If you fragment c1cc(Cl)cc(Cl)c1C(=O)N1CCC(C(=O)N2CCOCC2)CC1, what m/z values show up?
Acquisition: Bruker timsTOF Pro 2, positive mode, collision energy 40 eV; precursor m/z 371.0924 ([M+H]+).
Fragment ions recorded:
<mass_to_charge>88.0759 144.9612 172.9564 256.0292</mass_to_charge>
<intensity>6 2 100 7</intensity>
<assignment>"C4H10NO+" "C6H3Cl2+" "C7H3Cl2O+" "C12H12Cl2NO+"</assignment>
Ion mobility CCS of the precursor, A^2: 182.1
